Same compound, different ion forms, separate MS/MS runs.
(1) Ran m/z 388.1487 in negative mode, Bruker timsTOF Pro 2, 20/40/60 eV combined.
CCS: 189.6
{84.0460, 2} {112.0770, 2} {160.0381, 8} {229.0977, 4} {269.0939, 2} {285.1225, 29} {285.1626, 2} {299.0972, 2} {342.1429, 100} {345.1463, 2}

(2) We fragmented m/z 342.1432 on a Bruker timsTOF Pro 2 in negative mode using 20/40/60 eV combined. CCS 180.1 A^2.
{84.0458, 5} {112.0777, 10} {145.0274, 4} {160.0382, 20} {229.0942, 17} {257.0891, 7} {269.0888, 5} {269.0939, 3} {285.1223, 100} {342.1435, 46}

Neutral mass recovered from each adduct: 343.1505 from 388.1487 as [M+HCOO]-, 343.1505 from 342.1432 as [M-H]-.
Elemental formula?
C16H20F3N3O2
Q: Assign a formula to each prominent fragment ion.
from the [M+HCOO]- precursor, 342.1429 C16H19F3N3O2-, 285.1225 C14H16F3N2O-, 229.0977 C13H13N2O2-, 160.0381 C7H5F3N-
Inferred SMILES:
C1(=O)C(N(C)CCC(=O)NC)CCN1c1ccc(C(F)(F)F)cc1
